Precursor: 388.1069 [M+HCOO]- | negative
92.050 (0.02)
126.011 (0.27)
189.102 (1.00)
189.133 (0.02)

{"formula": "C18H18ClN3O2", "smiles": "O=C(Nc1ccc(C(=O)N2CCCC2)cc1)Nc1cccc(Cl)c1", "instrument": "Orbitrap ID-X", "collision_energy": "60% (normalized)"}
